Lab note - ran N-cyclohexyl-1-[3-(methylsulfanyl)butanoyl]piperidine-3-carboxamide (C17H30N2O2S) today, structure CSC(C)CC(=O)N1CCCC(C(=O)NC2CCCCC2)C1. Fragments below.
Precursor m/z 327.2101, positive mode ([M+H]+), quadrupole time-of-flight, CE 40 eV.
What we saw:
75.0273 15.6 = C3H7S+ / 84.0817 48.7 = C5H10N+ / 89.0430 10.5 = C4H9S+ / 100.1131 17.6 = C6H14N+ / 111.0926 49.7 = C6H11N2+ / 112.0765 95.4 = C6H10NO+ / 137.0719 5.9 = C7H9N2O+ / 152.1078 8.6 = C9H14NO+ / 155.0822 10.0 = C7H11N2O2+ / 179.1181 10.9 = C10H15N2O+ / 180.1030 8.4 = C10H14NO2+ / 182.1545 12.1 = C11H20NO+ / 193.1701 5.0 = C12H21N2+ / 211.1811 100.0 = C12H23N2O+
Collision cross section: 180.8
